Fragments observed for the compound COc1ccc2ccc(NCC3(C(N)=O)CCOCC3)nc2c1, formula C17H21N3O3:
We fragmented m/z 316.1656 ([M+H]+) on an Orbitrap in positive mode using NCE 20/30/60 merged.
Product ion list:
158.0598/0.20
172.0630/0.04
176.0704/0.27
187.0866/1.00
201.0659/0.04
271.1449/0.05
299.1395/0.42
316.1659/0.87
